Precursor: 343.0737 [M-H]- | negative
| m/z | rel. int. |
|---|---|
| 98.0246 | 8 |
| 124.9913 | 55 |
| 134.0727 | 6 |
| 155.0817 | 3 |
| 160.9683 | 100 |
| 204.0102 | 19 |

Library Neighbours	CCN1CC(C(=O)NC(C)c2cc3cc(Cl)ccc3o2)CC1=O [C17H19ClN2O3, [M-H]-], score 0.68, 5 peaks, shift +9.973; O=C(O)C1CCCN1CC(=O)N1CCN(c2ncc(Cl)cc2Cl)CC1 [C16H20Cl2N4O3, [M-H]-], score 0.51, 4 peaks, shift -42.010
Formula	C14H18Cl2N4O2
Groups	amide; lactam; pyridine; aryl chloride
Smiles	O=C(NCCNc1ncc(Cl)cc1Cl)C1CC(=O)N(CC)C1
Instrument	Bruker timsTOF Pro 2
Collision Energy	40 eV
Ccs	179.2
